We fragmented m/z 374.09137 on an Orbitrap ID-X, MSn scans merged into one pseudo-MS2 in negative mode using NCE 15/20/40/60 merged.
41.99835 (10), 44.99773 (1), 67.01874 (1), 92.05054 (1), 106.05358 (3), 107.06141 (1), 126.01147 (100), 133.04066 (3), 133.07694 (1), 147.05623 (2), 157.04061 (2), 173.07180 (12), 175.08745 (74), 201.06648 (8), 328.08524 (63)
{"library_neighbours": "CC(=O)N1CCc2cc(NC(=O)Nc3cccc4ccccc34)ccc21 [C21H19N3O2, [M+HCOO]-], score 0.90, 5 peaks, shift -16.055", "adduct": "[M+HCOO]-", "formula": "C17H16ClN3O2", "fragments": "328.08524 C17H15ClN3O2-; 201.06648 C11H9N2O2-; 175.08745 C10H11N2O-; 173.07180 C10H9N2O-; 133.04066 C7H5N2O-; 126.01147 C6H5ClN-; 106.05358 C6H6N2-; 41.99835 CNO-", "smiles": "O=C(Nc1ccc(Cl)cc1)Nc1ccc(N2CCCC2=O)cc1"}
